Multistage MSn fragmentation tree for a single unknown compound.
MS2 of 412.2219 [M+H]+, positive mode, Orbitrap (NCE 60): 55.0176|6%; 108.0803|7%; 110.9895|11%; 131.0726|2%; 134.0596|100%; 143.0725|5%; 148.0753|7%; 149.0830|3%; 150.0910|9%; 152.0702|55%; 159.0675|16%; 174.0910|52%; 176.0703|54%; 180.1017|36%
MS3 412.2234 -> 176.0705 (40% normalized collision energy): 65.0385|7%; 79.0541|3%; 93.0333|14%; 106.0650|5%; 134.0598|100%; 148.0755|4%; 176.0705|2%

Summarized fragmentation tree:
C23H30N3O4+ -(C13H20N2O2)-> C10H10NO2+
{"formula": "C23H29N3O4", "class": "Organoheterocyclic compounds / Indoles and derivatives", "name": "ETHYL 5-(2-{[2-(5-METHOXY-1H-INDOL-3-YL)ETHYL]CARBAMOYL}ETHYL)-2,4-DIMETHYL-1H-PYRROLE-3-CARBOXYLATE", "smiles": "CCOC(=O)c1c(C)[nH]c(CCC(=O)NCCc2c[nH]c3ccc(OC)cc23)c1C"}
